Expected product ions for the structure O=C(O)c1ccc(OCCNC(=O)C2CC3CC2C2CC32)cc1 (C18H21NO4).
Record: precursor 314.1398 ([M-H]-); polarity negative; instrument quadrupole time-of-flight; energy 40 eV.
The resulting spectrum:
92.027 <165> = C6H4O-
93.035 <1000> = C6H5O-
137.024 <61> = C7H5O3-
CCS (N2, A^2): 179.2
